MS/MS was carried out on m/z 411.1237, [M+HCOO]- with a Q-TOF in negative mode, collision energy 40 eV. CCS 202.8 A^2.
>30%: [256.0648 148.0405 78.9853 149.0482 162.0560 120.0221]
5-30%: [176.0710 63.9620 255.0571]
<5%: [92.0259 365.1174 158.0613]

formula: C17H22N2O5S
smiles: N(CCCS(C)(=O)=O)C(=O)c1ccc(OCc2c(C)noc2C)cc1
